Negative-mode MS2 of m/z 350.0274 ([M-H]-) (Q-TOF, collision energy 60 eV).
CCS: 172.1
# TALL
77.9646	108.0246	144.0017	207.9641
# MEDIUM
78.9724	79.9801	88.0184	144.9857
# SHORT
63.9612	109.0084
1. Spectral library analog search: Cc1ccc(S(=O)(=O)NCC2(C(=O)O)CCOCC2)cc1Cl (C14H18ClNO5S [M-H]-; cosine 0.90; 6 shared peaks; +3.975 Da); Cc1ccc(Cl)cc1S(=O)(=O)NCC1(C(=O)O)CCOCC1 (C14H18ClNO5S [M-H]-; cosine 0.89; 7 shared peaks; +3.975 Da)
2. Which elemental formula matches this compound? C13H15ClFNO5S
3. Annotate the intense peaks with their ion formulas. 207.9641 C6H4ClFNO2S-, 79.9801 H2NO2S-, 78.9724 HNO2S-, 77.9646 NO2S-
4. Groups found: carboxylic acid; sulfonamide; benzene ring; aryl fluoride; aryl chloride
5. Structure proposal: O=C(O)C1(CNS(=O)(=O)c2ccc(F)c(Cl)c2)CCOCC1
